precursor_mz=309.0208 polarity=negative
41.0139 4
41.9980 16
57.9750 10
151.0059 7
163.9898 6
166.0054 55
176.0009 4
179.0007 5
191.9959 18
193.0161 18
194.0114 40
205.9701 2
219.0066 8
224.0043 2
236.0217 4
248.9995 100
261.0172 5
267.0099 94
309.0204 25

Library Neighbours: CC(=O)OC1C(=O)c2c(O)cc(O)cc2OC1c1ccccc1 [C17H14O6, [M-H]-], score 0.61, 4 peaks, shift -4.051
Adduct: [M-H]-
Formula: C12H11ClN4O2S
Fragments: 267.0099 C10H8ClN4OS-, 248.9995 C10H6ClN4S-, 219.0066 C9H4ClN4O-, 166.0054 C8H5ClNO-, 41.9980 CNO-
Neutral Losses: C2H2O (ketene) to 267.0099
Diagnostic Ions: 41.9980 = cyanate
Smiles: c1(Cl)ccc(NC(C)=O)c(-c2n[nH]c(SC)nc2=O)c1
Instrument: Orbitrap ID-X
Collision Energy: NCE 45
